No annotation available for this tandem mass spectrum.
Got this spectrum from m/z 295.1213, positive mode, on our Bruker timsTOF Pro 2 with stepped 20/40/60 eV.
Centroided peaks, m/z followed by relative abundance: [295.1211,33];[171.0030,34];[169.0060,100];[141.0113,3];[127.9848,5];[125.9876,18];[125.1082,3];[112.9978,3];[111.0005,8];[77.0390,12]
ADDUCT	[M+H]+
FORMULA	C15H19ClN2O2
GROUPS	amide; methoxy; secondary amine; benzene ring; pyrrolidine; aryl chloride
SMILES	C(=O)(c1ccc(OC)cc1Cl)N1CC2CNCC2(C)C1
